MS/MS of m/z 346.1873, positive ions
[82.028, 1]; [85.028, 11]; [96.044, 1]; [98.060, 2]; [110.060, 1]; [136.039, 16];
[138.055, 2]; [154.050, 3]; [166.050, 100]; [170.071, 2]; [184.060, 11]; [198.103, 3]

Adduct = [M+H]+
Formula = C17H23N5O3
Fragments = 166.050 C8H8NO3+, 154.050 C7H8NO3+, 136.039 C7H6NO2+
Rdbe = 9
Name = 3-[4-(5-ETHYL-4H-1,2,4-TRIAZOL-3-YL)PIPERIDINE-1-CARBONYL]-2,6-DIMETHOXYPYRIDINE
Smiles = CCc1nc(C2CCN(C(=O)c3ccc(OC)nc3OC)CC2)n[nH]1
Instrument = Orbitrap ID-X
Collision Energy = NCE 60%
